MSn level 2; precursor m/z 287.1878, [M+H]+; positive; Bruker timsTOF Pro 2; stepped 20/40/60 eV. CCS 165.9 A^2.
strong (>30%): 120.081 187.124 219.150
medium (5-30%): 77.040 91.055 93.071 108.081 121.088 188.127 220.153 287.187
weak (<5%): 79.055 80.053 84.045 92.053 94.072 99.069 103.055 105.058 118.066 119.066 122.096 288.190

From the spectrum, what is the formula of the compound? C16H22N4O. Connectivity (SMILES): COC1CC(c2ncc[nH]2)N(Cc2cc(C)cc(C)n2)C1. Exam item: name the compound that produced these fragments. 2-{[(2S,4R)-2-(1H-imidazol-2-yl)-4-methoxypyrrolidin-1-yl]methyl}-4,6-dimethylpyridine.
